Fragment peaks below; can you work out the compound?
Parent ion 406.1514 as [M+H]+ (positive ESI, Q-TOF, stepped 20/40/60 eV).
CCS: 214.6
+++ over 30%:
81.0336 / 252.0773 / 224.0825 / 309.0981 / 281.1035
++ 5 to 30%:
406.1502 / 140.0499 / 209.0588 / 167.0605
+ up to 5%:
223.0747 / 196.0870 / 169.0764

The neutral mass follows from [M+H]+ as 406.1514 - 1.0073 = 405.1441 Da.
The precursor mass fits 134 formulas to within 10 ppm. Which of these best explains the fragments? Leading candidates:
C12H21FN9O4P +0.8 ppm, 100%
C21H19N5O4 +1.0 ppm, 100%
C21H27NO3S2 +2.2 ppm, 100%
C24H18F3N3 -2.9 ppm, 100%
Same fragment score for C21H19N5O4 and C24H18F3N3; reported formula C21H19N5O4 (error +1.0 ppm, RDBE 15).
With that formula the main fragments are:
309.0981 C16H13N4O3+, loss of C5H7NO
281.1035 C15H13N4O2+, loss of C6H7NO2
252.0773 C14H10N3O2+, loss of C7H10N2O2
224.0825 C13H10N3O+, loss of C8H10N2O3
196.0870 C12H10N3+, loss of C9H10N2O4
81.0336 C5H5O+, loss of C16H15N5O3
The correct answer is N-[(furan-2-yl)methyl]-2-[(3-{1-methyl-2-oxo-1H,2H,3H-imidazo[4,5-b]pyridin-6-yl}phenyl)formamido]acetamide, C21H19N5O4, SMILES c1ccc(-c2cnc3[nH]c(=O)n(C)c3c2)cc1C(=O)NCC(=O)NCc1ccco1.
